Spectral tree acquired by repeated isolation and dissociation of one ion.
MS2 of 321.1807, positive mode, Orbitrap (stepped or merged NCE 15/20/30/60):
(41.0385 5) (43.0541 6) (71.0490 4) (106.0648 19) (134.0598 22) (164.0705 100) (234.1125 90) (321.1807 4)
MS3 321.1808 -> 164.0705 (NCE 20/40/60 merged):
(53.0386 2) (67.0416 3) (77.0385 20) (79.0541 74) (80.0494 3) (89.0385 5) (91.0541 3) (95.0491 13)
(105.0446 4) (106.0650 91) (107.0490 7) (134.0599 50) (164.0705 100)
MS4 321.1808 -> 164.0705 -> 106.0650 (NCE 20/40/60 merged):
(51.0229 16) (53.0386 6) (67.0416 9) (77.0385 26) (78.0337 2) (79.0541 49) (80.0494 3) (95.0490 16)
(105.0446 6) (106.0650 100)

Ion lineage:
C17H25N2O4+ -(C8H15NO2)-> C9H10NO2+ -(C2H2O2)-> C7H8N+
- Adduct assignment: [M+H]+
- Best-fit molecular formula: C17H24N2O4
- Can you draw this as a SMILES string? CC(C)C(=O)NCC(c1ccc2c(c1)OCO2)N1CCOCC1
